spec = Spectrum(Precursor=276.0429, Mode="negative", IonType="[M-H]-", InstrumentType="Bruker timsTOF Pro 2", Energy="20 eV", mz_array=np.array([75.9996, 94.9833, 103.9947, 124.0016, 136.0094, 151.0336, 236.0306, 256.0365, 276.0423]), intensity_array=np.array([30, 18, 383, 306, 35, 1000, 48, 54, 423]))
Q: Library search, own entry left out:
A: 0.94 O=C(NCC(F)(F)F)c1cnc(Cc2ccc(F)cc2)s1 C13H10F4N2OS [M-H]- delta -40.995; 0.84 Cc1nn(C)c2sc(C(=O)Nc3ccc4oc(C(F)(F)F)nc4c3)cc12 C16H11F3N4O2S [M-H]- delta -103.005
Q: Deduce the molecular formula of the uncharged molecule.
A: C10H10F3N3OS
Q: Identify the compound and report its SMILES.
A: Cc1nn(C)c2sc(C(=O)NCC(F)(F)F)cc12
